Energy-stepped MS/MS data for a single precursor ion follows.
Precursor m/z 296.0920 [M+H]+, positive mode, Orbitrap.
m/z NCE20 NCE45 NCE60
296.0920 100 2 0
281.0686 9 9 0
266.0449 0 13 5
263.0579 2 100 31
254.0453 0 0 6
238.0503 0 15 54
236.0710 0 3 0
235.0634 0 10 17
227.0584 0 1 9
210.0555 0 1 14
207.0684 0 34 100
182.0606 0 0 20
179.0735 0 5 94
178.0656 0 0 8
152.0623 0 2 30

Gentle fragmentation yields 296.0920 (C17H14NO4+) as the main ion, while stronger fragmentation makes 207.0684 (C14H9NO+) the main ion.
1. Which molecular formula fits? C17H13NO4
2. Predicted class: Aristolactams
3. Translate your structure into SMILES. COc1c(OC)c(O)c2c3c(cc4ccccc42)NC(=O)c13
4. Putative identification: Piperolactam D
